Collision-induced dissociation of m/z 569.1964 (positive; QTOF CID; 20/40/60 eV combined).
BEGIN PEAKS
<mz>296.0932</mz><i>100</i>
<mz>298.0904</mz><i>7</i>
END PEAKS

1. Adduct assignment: [2M+Na]+
2. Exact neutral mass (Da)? 273.1035
3. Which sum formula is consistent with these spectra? C12H19NO4S
4. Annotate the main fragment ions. 296.0932 C12H19NNaO4S+
